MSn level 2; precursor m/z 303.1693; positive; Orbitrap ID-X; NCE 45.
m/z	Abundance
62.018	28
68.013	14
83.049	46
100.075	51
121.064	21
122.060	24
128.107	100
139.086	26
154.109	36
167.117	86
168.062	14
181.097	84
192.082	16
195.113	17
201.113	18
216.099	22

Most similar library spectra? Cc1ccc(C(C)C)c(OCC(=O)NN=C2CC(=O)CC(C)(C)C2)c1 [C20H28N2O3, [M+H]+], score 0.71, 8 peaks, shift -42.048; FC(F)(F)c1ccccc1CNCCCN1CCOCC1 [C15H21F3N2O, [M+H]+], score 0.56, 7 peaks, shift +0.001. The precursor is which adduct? [M+H]+. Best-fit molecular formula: C17H22N2O3. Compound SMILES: Cc1ccccc1OCC(=O)NN=C1CC(=O)CC(C)(C)C1.
